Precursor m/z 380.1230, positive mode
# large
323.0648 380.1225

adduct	[M+H]+
neutral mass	379.1144
candidate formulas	C18H16F3N3O3 (+3.6 ppm), C17H27Cl2NO2S (+4.7 ppm), C14H25Cl2F2NO4 (+7.5 ppm), C11H24Cl2FN5O4 (-8.5 ppm); 127 CHNOPSFCl formulas within 10 ppm
formula	C18H16F3N3O3
precursor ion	C18H17F3N3O3+
smiles	O=C(Nc1ccccc1C(=O)NC1CC1)c1ccnc(OCC(F)(F)F)c1
instrument	Bruker timsTOF Pro 2
collision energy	20 eV
